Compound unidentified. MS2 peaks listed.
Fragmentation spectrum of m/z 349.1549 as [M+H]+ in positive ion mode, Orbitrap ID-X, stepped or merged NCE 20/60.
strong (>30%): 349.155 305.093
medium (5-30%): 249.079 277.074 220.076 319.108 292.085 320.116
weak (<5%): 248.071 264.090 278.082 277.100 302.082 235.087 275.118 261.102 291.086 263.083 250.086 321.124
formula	C21H20N2O3
smiles	CCN(CC)c1cc2oc(=O)c(-c3nc4ccccc4o3)cc2cc1C
name	EMI56
